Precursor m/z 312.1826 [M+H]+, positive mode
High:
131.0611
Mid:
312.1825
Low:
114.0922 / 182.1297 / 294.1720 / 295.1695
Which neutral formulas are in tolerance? C9H23ClFN9 (+1.4 ppm), C17H21N5O (+2.3 ppm), C16H25NO5 (+6.6 ppm); 21 CHNOPSFCl formulas within 10 ppm. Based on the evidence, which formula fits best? C17H21N5O. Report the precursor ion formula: C17H22N5O+. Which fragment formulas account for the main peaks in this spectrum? 294.1720 C17H20N5+, 131.0611 C8H7N2+. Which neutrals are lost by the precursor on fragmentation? H2O (water) to 294.1720. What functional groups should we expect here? alcohol, secondary amine, benzene ring, pyrazole. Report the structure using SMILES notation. OC1CC(Cn2cccn2)CC1NCc1cccc2cn[nH]c12. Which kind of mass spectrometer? Bruker timsTOF Pro 2. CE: 20 eV. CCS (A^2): 172.3.
